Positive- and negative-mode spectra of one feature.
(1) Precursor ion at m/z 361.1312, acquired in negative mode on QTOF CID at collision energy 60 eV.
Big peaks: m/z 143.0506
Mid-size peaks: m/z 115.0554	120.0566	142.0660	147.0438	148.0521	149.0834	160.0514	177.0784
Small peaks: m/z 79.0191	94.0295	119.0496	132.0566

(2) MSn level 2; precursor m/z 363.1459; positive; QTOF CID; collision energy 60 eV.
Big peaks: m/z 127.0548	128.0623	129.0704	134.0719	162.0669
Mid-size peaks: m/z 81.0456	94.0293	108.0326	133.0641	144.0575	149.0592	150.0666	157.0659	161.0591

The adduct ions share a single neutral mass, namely 362.1385 from 361.1312 as [M-H]-; 362.1386 from 363.1459 as [M+H]+.
FORMULA: C20H18N4O3
FRAGMENTS: from the [M+H]+ precursor, 162.0669 C8H8N3O+; 134.0719 C7H8N3+; 129.0704 C10H9+; 128.0623 C10H8+; 127.0548 C10H7+
SMILES: O=C(COc1ccc2ccccc2c1)NCCc1nnc(-c2ccco2)[nH]1
